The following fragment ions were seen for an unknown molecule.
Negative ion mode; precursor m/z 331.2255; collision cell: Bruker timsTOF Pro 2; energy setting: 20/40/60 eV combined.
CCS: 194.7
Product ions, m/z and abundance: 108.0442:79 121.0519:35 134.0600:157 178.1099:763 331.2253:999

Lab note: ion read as [M-H]-, so M = 331.2255 + 1.0073 = 332.2328 Da.
Tolerance 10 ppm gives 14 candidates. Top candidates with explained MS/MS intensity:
C17H28N6O +1.0 ppm, 100%
C15H33N4O2P -4.0 ppm, 81%
C16H32N2O5 +5.0 ppm, 77%
C17H33FN2OS +9.1 ppm, 85%
The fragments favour C17H28N6O (+1.0 ppm; RDBE 7).
Product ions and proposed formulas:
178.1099 C8H12N5-, loss of C9H15NO
134.0600 C8H8NO-, loss of C9H19N5
121.0519 C5H5N4-, loss of C12H22N2O
108.0442 C6H6NO-, loss of C11H21N5
Fragments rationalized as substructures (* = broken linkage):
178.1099 *Nc1cnc(N2CCNCC2)nc1
Best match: c1nc(N2CCNCC2)ncc1NC(=O)NCC1C(C)(C)C1(C)C [C17H28N6O]
